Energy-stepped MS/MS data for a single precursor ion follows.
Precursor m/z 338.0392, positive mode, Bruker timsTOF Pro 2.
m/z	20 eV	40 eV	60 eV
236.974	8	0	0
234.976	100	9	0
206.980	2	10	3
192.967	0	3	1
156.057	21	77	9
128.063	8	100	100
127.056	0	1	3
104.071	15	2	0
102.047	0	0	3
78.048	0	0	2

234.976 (C11H8BrO+) is most intense at low collision energy but is overtaken by 128.063 (C10H8+) at high collision energy.
{"adduct": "[M+H]+", "formula": "C15H16BrNO3", "smiles": "C(=O)(C1C2Cc3ccc(Br)cc3C21)N(C)C(C)C(=O)O", "name": "(2S)-2-(1-{3-bromo-1H,1aH,6H,6aH-cyclopropa[a]inden-1-yl}-N-methylformamido)propanoic acid"}
